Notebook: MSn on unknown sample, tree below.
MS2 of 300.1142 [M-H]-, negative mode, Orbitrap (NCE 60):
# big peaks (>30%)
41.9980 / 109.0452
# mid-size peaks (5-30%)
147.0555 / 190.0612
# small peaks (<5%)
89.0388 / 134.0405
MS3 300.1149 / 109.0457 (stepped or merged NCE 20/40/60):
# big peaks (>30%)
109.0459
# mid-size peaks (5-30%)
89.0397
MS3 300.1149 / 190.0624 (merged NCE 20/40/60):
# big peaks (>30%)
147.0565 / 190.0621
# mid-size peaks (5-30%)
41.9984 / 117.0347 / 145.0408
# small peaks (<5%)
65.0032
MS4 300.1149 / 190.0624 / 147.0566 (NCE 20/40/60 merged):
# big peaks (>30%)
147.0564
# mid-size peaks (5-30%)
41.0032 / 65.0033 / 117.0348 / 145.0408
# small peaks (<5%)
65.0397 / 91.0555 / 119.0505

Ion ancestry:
C16H15FN3O2-, minus C9H9N3O2 gives C7H6F-
C16H15FN3O2-, minus C7H7F gives C9H8N3O2-, minus CHNO gives C8H7N2O-
Which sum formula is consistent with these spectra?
C16H16FN3O2
Assigned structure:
O=C(Cc1cccc(F)c1)NC1CCc2n[nH]c(=O)cc2C1
